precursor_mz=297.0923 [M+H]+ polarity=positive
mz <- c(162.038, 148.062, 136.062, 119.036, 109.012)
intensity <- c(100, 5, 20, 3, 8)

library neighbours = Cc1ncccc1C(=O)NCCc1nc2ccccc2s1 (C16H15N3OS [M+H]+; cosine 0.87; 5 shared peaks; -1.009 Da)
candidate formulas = C14H12N6S (+2.1 ppm), C11H10F2N6O2 (+5.7 ppm), C13H16N2O4S (+6.6 ppm), C16H10F2N4 (-7.9 ppm), C11H16N6S2 (-9.3 ppm); 46 CHNOPSFCl formulas within 10 ppm
formula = C14H12N6S
fragments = 162.038 C9H8NS+, 148.062 C6H6N5+, 136.062 C5H6N5+
diagnostic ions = 136.062 = protonated adenine
smiles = c1ccc2nc(CCNc3ncnc4nc[nH]c34)sc2c1
instrument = Bruker timsTOF Pro 2
collision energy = 40 eV
ccs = 165.6
